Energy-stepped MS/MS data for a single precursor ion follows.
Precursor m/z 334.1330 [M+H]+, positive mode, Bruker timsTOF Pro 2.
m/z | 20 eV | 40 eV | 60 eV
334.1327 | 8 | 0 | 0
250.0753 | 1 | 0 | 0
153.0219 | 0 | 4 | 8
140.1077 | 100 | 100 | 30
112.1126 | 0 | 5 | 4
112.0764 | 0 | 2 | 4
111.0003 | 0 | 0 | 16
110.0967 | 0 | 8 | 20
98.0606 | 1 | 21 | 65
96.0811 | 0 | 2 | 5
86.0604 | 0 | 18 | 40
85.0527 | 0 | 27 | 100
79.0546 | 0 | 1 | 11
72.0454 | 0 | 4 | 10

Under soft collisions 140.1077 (C8H14NO+) leads; under hard collisions 85.0527 (C4H7NO+) leads.
Formula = C17H20ClN3O2
Name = 4-{2-[3-(3-chlorophenyl)-1,2,4-oxadiazol-5-yl]ethyl}-3-cyclopropylmorpholine
Smiles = Clc1cccc(-c2noc(CCN3CCOCC3C3CC3)n2)c1
